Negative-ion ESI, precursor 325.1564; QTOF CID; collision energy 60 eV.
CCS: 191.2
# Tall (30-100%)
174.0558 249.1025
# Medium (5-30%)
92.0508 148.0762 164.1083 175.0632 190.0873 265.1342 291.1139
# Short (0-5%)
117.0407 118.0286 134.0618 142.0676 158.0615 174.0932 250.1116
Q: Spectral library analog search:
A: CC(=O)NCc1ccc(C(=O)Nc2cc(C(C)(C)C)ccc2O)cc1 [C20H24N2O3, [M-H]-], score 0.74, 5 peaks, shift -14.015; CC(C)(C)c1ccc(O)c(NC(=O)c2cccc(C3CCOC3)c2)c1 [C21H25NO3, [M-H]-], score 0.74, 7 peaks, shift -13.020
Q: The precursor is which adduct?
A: [M-H]-
Q: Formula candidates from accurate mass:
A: C16H23FN2O4 (-1.6 ppm), C19H22N2O3 (+1.9 ppm), C9H20F6N6 (-5.2 ppm), C12H27FN4OS2 (+8.1 ppm); 39 CHNOPSFCl formulas within 10 ppm
Q: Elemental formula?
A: C19H22N2O3
Q: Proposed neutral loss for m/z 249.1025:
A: C3H8O2
Q: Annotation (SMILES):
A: CC(=O)Nc1ccc(C(=O)Nc2cc(C(C)(C)C)ccc2O)cc1
